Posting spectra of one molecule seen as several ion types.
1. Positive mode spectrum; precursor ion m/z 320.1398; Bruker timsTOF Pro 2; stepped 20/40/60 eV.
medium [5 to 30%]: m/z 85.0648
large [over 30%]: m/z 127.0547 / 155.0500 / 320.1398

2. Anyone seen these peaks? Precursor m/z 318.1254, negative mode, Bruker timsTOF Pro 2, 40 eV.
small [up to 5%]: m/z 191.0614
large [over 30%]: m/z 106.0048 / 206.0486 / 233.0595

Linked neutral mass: 319.1325 from 320.1398 as [M+H]+, 319.1327 from 318.1254 as [M-H]-
{"formula": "C19H17N3O2", "fragments": "from the [M-H]- precursor, 206.0486 C13H6N2O-, 191.0614 C13H7N2-, 106.0048 C4N3O-", "smiles": "N#Cc1nc(-c2cccc3ccccc23)oc1NCC1CCCO1"}
